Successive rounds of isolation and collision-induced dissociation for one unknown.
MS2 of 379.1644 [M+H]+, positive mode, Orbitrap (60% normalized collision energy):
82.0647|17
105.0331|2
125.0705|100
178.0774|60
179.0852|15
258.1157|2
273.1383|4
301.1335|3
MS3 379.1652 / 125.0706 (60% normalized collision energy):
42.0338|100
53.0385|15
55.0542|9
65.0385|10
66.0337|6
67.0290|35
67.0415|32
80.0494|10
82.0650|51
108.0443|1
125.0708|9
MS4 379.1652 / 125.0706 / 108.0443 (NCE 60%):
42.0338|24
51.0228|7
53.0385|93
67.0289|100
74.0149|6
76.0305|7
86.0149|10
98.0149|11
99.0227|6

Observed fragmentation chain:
C22H23N2O4+, minus C16H14O3 gives C6H9N2O+, minus H3N gives C6H6NO+
Composition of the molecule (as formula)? C22H22N2O4
Predicted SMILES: COC(c1ccccc1)(c1ccccc1)C(Oc1nc(C)cc(C)n1)C(=O)O
Title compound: Ambrisentan
